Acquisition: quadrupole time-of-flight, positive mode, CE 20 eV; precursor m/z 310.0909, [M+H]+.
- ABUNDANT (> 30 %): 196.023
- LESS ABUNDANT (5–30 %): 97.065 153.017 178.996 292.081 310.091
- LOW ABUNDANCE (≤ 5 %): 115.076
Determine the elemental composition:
C15H16FNO3S
Major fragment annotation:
292.081 C15H15FNO2S+; 196.023 C9H7FNOS+; 178.996 C9H4FOS+; 153.017 C8H6FS+; 97.065 C6H9O+
Molecule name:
5-fluoro-N-[4-(hydroxymethyl)oxan-4-yl]-1-benzothiophene-2-carboxamide
Q: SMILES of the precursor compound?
O=C(NC1(CO)CCOCC1)c1cc2cc(F)ccc2s1
